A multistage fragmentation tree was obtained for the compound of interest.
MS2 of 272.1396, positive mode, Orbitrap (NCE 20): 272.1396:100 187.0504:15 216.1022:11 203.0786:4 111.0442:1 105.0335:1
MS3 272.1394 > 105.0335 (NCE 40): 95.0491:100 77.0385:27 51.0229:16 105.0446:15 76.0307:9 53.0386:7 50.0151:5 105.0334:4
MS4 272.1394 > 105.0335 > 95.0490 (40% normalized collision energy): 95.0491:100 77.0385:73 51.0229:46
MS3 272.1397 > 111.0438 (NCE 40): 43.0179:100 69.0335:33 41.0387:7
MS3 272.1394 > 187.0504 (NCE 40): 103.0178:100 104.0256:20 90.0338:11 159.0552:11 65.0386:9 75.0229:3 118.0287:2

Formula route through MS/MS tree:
C15H18N3O2+ -(C8H13N3O)-> C7H5O+
C15H18N3O2+ -(C5H11N)-> C10H7N2O2+
In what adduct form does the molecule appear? [M+H]+
Chemical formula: C15H17N3O2
2D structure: Cc1noc(-c2ccc(C(=O)N3CCCCC3)cc2)n1
